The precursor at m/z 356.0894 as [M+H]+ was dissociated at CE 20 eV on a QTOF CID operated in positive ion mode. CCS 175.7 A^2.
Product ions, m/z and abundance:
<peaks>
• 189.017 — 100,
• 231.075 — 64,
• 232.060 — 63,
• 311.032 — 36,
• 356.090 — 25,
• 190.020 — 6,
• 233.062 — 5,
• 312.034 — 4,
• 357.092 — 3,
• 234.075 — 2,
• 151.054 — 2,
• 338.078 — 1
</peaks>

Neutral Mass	355.0814
Formula	C12H16F3N3O4S
Groups	amide; sulfonamide; benzene ring; trifluoromethyl
Smiles	CN(C)S(=O)(=O)NCCNC(=O)c1ccc(OC(F)(F)F)cc1
